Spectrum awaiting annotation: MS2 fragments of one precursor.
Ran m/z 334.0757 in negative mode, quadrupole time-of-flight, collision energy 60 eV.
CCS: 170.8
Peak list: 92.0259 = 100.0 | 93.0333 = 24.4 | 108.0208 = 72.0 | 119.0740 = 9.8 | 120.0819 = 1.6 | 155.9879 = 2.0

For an [M-H]- ion, the uncharged species has mass 334.0757 + 1.0073 = 335.0830 Da.
Of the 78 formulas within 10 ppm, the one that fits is C16H17NO5S (+0.7 ppm, RDBE 9).
Assigned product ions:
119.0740 C8H9N-, loss of C8H7O5S
93.0333 C6H5O-, loss of C10H11NO4S
92.0259 C6H4O-, loss of C10H12NO4S
Substructures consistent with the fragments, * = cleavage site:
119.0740 *Nc1ccc(C)c(C)c1
93.0333 *Oc1ccc(*)cc1
92.0259 *Oc1ccc(*)cc1
The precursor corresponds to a C16H17NO5S species with structure Cc1ccc(NS(=O)(=O)c2ccc(OCC(=O)O)cc2)cc1C.
